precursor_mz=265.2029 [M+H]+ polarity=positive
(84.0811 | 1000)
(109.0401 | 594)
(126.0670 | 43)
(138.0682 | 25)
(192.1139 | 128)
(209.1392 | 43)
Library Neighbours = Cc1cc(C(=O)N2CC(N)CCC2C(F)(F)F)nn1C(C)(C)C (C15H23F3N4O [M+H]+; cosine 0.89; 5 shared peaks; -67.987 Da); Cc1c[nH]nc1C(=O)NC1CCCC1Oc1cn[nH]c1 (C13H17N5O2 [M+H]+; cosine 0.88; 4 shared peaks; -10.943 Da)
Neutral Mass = 264.1950
Candidate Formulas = C14H24N4O (+2.3 ppm), C13H28O5 (+7.4 ppm), C7H21FN10 (+8.2 ppm); 6 CHNOPSFCl formulas within 10 ppm
Formula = C14H24N4O
Fragments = 192.1139 C10H14N3O+; 109.0401 C5H5N2O+; 84.0811 C5H10N+
Diagnostic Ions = 84.0811 = tetrahydropyridinium (piperidine type)
Smiles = Cc1cc(C(=O)N2CCCC(N)C2)nn1C(C)(C)C
Instrument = Bruker timsTOF Pro 2
Collision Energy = 40 eV
Ccs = 171.3
